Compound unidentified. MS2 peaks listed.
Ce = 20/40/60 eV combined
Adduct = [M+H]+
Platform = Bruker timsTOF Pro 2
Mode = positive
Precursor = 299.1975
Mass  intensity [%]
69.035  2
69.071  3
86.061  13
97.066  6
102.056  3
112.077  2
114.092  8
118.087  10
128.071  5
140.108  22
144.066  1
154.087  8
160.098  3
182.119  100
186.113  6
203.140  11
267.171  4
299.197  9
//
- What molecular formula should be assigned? C15H26N2O4
- Any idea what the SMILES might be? COC(=O)CC(C)NC(=O)CC(C)NC(=O)C1CCCC1
- Compound: methyl 3-[3-(cyclopentylformamido)butanamido]butanoate
